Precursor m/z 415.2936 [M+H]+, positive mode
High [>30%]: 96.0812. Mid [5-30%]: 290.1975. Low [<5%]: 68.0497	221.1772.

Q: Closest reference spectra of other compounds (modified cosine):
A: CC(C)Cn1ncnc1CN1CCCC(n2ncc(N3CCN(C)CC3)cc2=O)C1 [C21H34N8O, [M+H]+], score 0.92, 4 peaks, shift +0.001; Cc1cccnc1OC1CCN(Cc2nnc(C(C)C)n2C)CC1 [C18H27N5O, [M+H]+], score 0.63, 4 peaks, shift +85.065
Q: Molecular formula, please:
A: C21H34N8O
Q: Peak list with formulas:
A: 290.1975 C15H24N5O+, 221.1772 C12H21N4+, 96.0812 C6H10N+
Q: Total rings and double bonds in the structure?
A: 9
Q: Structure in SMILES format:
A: CC(C)c1nnc(CN2CCCC(n3ncc(N4CCN(C)CC4)cc3=O)C2)n1C
Q: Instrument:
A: Bruker timsTOF Pro 2
Q: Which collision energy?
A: 40 eV
Q: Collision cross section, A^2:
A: 209.9
